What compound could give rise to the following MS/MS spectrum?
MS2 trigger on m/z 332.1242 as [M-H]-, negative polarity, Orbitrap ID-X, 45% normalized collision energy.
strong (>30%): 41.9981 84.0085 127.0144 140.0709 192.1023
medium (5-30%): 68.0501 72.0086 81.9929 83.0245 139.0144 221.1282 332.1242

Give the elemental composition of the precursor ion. C16H18N3O5-
Peak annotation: 192.1023 C11H14NO2-, 140.0709 C7H10NO2-, 139.0144 C5H3N2O3-, 127.0144 C4H3N2O3-, 84.0085 C3H2NO2-, 83.0245 C3H3N2O-, 81.9929 C3NO2-, 41.9981 CNO-
Any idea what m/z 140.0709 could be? C7H10NO2-
Which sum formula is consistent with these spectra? C16H19N3O5
Unsaturation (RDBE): 9
Which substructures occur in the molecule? amide, piperidine, pyrrolidine
In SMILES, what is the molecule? O=C(NC1C2CN(C(=O)c3coc(=O)[nH]3)CC21)C1CC2CCC1O2
